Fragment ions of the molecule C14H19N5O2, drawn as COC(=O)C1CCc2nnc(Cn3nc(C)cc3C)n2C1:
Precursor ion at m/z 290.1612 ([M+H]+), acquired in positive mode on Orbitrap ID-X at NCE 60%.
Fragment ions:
strong (>30%): 134.071 122.071 109.076
medium (5-30%): 182.093 150.066 136.087 135.079 96.044 95.060 93.044 82.065 80.049 68.049 55.018
weak (<5%): 194.093 162.066 97.076 79.054 53.038 42.034
